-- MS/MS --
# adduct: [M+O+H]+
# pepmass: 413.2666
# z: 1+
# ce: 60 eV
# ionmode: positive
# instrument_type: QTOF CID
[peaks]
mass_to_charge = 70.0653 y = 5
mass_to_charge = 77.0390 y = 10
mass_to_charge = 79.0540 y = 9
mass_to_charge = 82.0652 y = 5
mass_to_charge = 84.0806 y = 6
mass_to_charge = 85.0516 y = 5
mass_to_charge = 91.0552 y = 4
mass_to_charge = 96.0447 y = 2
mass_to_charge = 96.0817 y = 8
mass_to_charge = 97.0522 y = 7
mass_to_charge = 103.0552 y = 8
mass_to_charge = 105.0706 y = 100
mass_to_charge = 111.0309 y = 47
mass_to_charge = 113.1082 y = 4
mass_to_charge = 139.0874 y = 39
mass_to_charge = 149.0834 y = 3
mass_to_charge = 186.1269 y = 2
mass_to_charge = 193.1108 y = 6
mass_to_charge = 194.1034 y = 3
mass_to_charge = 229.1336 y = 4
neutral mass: 396.2638
formula: C22H32N6O
diagnostic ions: 77.0390 = phenyl, 70.0653 = pyrrolinium (proline/pyrrolidine immonium)
smiles: O=C(NCC1CCN(CCc2ccccc2)C1)Nc1ncn(C2CCCCC2)n1
name: 1-(1-cyclohexyl-1H-1,2,4-triazol-3-yl)-3-{[1-(2-phenylethyl)pyrrolidin-3-yl]methyl}urea
